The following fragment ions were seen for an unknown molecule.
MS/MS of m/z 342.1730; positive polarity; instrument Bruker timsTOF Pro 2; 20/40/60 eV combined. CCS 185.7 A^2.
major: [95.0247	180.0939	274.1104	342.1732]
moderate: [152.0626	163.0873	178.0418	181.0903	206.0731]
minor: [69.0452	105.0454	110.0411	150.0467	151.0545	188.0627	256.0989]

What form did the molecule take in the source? [M+H]+. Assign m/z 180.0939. C9H11FN3+. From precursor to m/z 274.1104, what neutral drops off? C5H8. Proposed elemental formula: C18H20FN5O. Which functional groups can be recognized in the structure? amide, benzene ring, imidazole, pyrazole, aryl fluoride. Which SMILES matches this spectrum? CCn1c(NC(=O)c2ccnn2C2CCCC2)nc2ccc(F)cc21.
